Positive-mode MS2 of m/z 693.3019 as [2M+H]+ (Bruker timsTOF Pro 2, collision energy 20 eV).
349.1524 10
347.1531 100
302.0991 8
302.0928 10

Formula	C17H22N4O2S
